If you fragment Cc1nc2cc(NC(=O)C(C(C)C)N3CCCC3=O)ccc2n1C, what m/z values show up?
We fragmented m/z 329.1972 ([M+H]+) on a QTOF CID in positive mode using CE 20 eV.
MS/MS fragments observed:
[140.1076 Th / 100, 162.1032 Th / 18, 168.1026 Th / 33, 329.1979 Th / 39]
